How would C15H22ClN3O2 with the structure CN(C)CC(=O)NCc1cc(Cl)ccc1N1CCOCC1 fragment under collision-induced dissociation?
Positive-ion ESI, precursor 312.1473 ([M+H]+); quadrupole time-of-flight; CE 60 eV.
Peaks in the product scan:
strong (>30%): 117.0581 [C8H7N+] 125.0161 [C7H6Cl+] 144.0813 [C10H10N+] 152.0269 [C8H7ClN+] 154.0430 [C8H9ClN+] 182.0737 [C10H13ClN+]
medium (5-30%): 89.0395 [C7H5+] 91.0547 [C7H7+] 130.0661 [C9H8N+] 131.0744 [C9H9N+] 145.0885 [C10H11N+] 166.0418 [C9H9ClN+] 167.0506 180.0575 [C10H11ClN+]
CCS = 172.6
